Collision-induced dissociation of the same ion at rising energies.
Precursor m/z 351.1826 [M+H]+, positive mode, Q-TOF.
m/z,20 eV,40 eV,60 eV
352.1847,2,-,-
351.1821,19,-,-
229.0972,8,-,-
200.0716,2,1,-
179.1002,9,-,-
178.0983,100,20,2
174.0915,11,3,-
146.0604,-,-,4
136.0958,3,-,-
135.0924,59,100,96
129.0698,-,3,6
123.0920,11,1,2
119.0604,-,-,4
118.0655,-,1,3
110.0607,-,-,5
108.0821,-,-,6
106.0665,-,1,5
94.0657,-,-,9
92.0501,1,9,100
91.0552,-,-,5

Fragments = 174.0915 C11H12NO+, 135.0924 C8H11N2+, 123.0920 C7H11N2+, 92.0501 C6H6N+
Formula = C20H22N4O2
Smiles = COc1ccc(CNCC2CC(=O)N(C)C2c2ccncc2)cc1C#N
